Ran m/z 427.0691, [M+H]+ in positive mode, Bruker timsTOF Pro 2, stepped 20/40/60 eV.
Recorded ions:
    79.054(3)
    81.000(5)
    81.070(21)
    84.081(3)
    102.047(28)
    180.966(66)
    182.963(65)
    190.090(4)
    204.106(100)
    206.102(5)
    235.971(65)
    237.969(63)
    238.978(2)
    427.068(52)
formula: C18H23BrN2O3S
precursor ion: C18H24BrN2O3S+
fragments: 235.971 C10H7BrNO+; 204.106 C9H18NO2S+; 190.090 C8H16NO2S+; 84.081 C5H10N+; 81.070 C6H9+; 81.000 CH5O2S+
smiles: CN(Cc1ncc(-c2cccc(Br)c2)o1)C1CCCCC1S(C)(=O)=O
